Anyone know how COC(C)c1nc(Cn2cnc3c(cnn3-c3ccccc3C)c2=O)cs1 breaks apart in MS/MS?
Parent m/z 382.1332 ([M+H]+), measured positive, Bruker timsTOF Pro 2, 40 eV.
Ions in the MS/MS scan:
        mass     Relative
     70.9959            5
    124.0222          100
    156.0487            6
    296.0734            3
    350.1076            3
CCS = 194.1
